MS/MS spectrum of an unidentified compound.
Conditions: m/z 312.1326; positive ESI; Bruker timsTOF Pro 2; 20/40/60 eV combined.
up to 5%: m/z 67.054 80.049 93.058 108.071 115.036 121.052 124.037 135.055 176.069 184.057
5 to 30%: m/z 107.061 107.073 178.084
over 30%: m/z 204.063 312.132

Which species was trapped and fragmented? [M+H]+
Which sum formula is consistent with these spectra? C15H16F3N3O
Structure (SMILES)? Cc1cc(C(=O)NCc2ccncc2)c(C)n1CC(F)(F)F
So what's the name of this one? 2,5-dimethyl-N-[(pyridin-4-yl)methyl]-1-(2,2,2-trifluoroethyl)-1H-pyrrole-3-carboxamide
